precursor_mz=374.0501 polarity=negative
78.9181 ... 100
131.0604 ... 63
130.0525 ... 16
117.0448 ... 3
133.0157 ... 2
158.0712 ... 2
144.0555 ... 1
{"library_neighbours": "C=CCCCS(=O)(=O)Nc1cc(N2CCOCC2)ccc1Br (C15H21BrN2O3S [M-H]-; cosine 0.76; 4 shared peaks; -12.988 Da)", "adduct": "[M-H]-", "formula": "C17H18BrN3O2", "groups": "methoxy, secondary amine, benzene ring, imidazole, aryl bromide", "smiles": "COc1cc(Br)cc(CNCc2nc3ccccc3[nH]2)c1OC", "instrument": "Orbitrap ID-X", "collision_energy": "NCE 60"}
